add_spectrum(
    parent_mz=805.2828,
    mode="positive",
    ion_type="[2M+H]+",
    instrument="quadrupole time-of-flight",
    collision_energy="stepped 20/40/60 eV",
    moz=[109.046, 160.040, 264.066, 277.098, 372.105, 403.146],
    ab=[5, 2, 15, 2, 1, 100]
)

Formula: C24H19FN2O3
Smiles: CN(Cc1cccc(F)c1)C(=O)c1cccc(CN2C(=O)c3ccccc3C2=O)c1
